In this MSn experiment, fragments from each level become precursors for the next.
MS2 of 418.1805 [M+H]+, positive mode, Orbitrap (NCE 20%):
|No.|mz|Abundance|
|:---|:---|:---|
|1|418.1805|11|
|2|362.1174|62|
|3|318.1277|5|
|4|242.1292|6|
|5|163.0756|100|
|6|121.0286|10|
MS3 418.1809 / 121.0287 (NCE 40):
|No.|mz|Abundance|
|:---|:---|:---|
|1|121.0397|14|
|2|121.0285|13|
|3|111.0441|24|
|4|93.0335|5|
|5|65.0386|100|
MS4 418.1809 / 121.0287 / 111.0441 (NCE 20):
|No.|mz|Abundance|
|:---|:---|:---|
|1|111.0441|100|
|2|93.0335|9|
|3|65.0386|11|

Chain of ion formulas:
C21H28N3O4S+, minus C14H23N3O2S gives C7H5O2+
1. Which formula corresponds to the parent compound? C21H27N3O4S
2. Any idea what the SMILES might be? C1Cc2nc(NC(=O)c3ccc(OC(C)C)cc3)sc2CN1C(=O)OC(C)(C)C
3. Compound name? autogramin-2
